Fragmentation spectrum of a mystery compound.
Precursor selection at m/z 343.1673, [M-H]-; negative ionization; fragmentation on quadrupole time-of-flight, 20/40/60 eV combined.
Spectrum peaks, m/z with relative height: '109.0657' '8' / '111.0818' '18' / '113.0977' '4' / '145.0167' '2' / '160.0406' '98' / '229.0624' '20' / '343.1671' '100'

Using [M-H]-, the arithmetic 343.1673 + 1.0073 gives 344.1746 Da for M.
53 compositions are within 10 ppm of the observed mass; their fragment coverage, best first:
C19H24N2O4 +2.8 ppm, 100%
C17H21FN6O -4.4 ppm, 100%
C12H24N8O2S +0.8 ppm, 98%
C12H21FN8O3 +7.3 ppm, 87%
C14H22F2N6O2 -7.7 ppm, 87%
Parsimony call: C19H24N2O4 (+2.8 ppm, RDBE 9) beats C17H21FN6O, which covers the fragments equally but needs more heteroatom kinds.
Fragments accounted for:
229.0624 C12H9N2O3-, loss of C7H14O
160.0406 C9H6NO2-, loss of C10H17NO2
113.0977 C7H13O-, loss of C12H10N2O3
111.0818 C7H11O-, loss of C12H12N2O3
109.0657 C7H9O-, loss of C12H14N2O3
Matched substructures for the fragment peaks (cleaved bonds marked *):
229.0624 *CCNC(=O)c1ccc2c(c1)C(=O)N(C)C2=O
160.0406 *c1ccc2c(c1)C(=O)N(C)C2=O
113.0977 *OC1CCCCC1C
111.0818 *OC1CCCCC1C
All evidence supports C19H24N2O4 with the connectivity CC1CCCCC1OCCNC(=O)c1ccc2c(c1)C(=O)N(C)C2=O.
